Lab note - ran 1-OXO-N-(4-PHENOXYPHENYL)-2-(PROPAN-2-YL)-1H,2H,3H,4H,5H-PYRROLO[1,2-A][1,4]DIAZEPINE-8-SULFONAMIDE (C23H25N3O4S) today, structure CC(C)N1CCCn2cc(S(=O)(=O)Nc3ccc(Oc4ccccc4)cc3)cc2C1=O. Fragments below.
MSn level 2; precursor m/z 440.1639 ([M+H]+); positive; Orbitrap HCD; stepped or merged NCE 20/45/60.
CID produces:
strong (>30%): 184.0757 440.1631 129.0696
medium (5-30%): 185.0835 156.0807 192.1257
weak (<5%): 95.0489 150.0785
